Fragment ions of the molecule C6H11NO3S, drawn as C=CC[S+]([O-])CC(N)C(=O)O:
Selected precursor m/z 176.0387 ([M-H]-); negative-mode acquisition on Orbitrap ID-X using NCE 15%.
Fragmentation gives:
strong (>30%): 134.999 [C3H5NO3S-]
medium (5-30%): 89.006 [C3H5OS-] 74.007 [C2H4NS-] 72.999 [C2H3NS-] 70.996 [C3H3S-] 63.962
weak (<5%): 176.038 [C6H10NO3S-]
